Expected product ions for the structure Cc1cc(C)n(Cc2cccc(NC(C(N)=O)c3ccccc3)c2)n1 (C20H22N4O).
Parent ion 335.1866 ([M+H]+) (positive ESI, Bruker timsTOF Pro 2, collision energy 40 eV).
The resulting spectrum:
195.105 100 C14H13N+
194.097 43 C14H12N+
106.065 5 C7H8N+
193.089 4 C14H11N+
91.054 4 C7H7+
